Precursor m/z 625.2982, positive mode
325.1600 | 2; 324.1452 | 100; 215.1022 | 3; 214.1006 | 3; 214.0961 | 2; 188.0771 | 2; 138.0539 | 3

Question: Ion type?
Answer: [2M+Na]+
Question: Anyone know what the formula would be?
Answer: C15H19N5O2
Question: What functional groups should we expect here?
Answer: amide; alcohol; pyrazole
Question: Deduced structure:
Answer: O=C(NC1CC(O)C1n1cccn1)c1cc2n(n1)CCCC2
Question: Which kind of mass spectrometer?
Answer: Bruker timsTOF Pro 2
Question: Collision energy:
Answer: 60 eV
Question: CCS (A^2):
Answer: 260.0
